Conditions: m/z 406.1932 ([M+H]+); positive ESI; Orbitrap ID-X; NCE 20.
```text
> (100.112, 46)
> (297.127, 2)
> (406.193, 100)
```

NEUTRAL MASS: 405.1859
CANDIDATE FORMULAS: C26H28ClNO (0.0 ppm), C11H32ClN9OS2 (-0.1 ppm), C11H23F4N9O3 (-0.2 ppm), C14H31ClF2N5O2P (-3.1 ppm), C21H28ClF4N (+3.2 ppm); 52 CHNOPSFCl formulas within 5 ppm
FORMULA: C26H28ClNO
FRAGMENTS: 100.112 C6H14N+
CLASS: Phenylpropanoids and polyketides > Stilbenes
SMILES: c1cc(OCCN(CC)CC)ccc1C(=C(Cl)c1ccccc1)c1ccccc1
NAME: Enclomiphene
